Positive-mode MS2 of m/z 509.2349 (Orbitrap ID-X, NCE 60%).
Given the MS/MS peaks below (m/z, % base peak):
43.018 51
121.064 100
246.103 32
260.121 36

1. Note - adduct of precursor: [M+H]+
2. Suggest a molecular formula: C27H34F2O7
3. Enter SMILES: CCCC(=O)OC1(C(=O)COC(C)=O)CCC2C3CC(F)C4=CC(=O)C=CC4(C)C3(F)C(O)CC21C
4. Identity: difluprednate
